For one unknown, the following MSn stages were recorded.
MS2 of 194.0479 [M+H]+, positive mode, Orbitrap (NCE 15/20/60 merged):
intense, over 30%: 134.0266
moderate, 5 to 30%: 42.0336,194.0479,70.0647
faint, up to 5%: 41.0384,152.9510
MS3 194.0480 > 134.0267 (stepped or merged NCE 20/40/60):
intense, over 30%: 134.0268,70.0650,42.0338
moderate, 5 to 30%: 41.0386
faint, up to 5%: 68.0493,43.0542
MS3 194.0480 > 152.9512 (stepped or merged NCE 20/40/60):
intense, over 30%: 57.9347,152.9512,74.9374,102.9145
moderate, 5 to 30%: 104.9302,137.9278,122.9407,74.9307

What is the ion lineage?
C6H12NO4S+ -(C2H4O2)-> C4H8NO2S+
formula	C6H11NO4S
smiles	O=C(O)CCN1CCCS1(=O)=O
